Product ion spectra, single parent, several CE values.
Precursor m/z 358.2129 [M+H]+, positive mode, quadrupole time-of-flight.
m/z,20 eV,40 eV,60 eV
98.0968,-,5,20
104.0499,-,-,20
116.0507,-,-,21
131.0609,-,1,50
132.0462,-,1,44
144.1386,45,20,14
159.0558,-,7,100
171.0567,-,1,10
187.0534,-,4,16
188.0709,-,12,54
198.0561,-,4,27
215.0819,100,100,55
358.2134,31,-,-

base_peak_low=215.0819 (C12H11N2O2+); base_peak_high=159.0558 (C9H7N2O+)
Main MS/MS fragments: 215.0819 C12H11N2O2+; 198.0561 C12H8NO2+; 159.0558 C9H7N2O+; 144.1386 C8H18NO+; 131.0609 C8H7N2+; 98.0968 C6H12N+. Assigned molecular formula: C20H27N3O3. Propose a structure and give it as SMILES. CCOCC1CCCN(Cc2c[nH]nc2-c2ccc3c(c2)OCCO3)C1.
